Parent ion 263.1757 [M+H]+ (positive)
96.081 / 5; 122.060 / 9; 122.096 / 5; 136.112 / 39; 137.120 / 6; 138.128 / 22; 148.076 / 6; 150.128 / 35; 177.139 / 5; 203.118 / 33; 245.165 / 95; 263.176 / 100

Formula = C15H22N2O2
Fragments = 245.165 C15H21N2O+, 203.118 C12H15N2O+, 150.128 C10H16N+, 138.128 C9H16N+, 136.112 C9H14N+
Np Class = Alkaloids; Lysine alkaloids; Quinolizidine alkaloids
Smiles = O=C1C=CCC2C3CCC[N+]4([O-])CCCC(CN12)C34
Name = Oxysophocarpine
Instrument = Orbitrap ID-X, MSn scans merged into one pseudo-MS2
Collision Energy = merged NCE 20/40/45/60
